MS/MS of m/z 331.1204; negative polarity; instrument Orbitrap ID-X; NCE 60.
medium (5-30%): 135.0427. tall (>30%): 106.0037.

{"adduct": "[M-H]-", "candidate_formulas": "C19H16N4O2 (+1.1 ppm), C8H19ClF2N8O2 (-3.3 ppm), C14H16F4N4O (+5.0 ppm); 35 CHNOPSFCl formulas within 5 ppm", "formula": "C19H16N4O2", "groups": "nitrile; benzene ring", "smiles": "CCc1nc(C#N)c(NN=Cc2cccc(Oc3ccccc3)c2)o1"}
